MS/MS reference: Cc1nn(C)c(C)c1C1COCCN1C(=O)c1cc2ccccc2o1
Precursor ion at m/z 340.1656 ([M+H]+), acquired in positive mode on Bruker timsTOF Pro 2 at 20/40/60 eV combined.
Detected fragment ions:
[89.0390, 19](C7H5+) [111.0921, 3](C6H11N2+) [145.0287, 100](C9H5O2+) [153.1024, 7](C8H13N2O+) [188.0710, 11](C11H10NO2+) [230.0814, 23](C13H12NO3+) [340.1660, 45](C19H22N3O3+)
Ion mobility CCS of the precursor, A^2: 185.4
